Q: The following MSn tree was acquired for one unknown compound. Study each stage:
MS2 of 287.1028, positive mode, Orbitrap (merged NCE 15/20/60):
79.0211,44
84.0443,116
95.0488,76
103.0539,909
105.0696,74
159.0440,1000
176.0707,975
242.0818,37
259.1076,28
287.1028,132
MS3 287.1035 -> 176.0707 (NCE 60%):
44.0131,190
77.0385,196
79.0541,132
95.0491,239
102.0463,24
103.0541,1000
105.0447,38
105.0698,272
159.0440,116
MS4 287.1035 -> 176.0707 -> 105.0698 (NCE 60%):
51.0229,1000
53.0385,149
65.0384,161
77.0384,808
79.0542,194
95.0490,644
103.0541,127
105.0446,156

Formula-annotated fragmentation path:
C15H15N2O4+ -(C5H5NO2)-> C10H10NO2+ -(C2HNO2)-> C8H9+
1. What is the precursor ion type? [M+H]+
2. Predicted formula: C15H14N2O4
3. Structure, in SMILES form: Cc1ccc2oc(C(=O)NC3CCC(=O)NC3=O)cc2c1
